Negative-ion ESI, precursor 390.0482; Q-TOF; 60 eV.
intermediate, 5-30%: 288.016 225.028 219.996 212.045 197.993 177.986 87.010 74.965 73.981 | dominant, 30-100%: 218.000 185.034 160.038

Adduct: [M-H]-
Formula: C15H13ClF3N3O4
Rdbe: 9
Smiles: CC(O)(CNc1cnn(-c2cccc(C(F)(F)F)c2)c(=O)c1Cl)C(=O)O
